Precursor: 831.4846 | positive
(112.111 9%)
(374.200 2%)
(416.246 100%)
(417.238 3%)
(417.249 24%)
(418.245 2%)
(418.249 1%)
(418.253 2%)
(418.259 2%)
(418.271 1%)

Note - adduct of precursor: [2M+H]+. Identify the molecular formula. C22H30FN5O2. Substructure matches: amide; tertiary amine; benzene ring; piperidine; pyrazole; aryl fluoride. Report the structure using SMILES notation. Cc1c(C(=O)Nc2cc(NC(=O)CN3CCCCC3C)ccc2F)cnn1C(C)C. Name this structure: N-{2-fluoro-5-[2-(2-methylpiperidin-1-yl)acetamido]phenyl}-5-methyl-1-(propan-2-yl)-1H-pyrazole-4-carboxamide. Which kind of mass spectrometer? Bruker timsTOF Pro 2. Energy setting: stepped 20/40/60 eV.
